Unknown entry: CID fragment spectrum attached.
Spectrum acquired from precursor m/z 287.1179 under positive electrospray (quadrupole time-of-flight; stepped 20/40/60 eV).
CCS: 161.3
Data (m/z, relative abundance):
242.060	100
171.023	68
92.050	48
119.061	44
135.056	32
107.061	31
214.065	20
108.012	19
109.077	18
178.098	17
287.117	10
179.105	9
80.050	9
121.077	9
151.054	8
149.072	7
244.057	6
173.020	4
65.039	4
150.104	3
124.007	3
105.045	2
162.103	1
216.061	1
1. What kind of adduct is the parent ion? [M+H]+
2. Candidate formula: C11H18N4O3S
3. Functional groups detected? amide; sulfonamide; pyridine
4. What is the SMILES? Cc1ccc(NC(=O)CN(C)S(=O)(=O)N(C)C)nc1
